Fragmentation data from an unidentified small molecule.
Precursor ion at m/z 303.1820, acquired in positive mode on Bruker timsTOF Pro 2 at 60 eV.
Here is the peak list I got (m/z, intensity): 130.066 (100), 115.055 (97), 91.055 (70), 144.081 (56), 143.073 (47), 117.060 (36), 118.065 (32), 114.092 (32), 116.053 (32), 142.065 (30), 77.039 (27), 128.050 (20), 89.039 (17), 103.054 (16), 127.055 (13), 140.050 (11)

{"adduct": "[M+H]+", "formula": "C16H22N4O2", "smiles": "COCc1ccccc1-n1cc(CN2CCC(O)CC2)nn1"}
